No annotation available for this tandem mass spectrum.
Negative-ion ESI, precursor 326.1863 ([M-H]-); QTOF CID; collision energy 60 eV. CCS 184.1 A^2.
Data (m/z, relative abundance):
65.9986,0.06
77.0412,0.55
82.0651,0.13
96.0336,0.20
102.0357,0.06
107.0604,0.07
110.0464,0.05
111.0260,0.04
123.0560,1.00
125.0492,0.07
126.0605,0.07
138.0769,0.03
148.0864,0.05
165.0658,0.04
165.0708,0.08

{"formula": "C19H25N3O2", "smiles": "Cc1noc(C(C)C)c1NC(=O)N1CCCCC1c1ccccc1"}
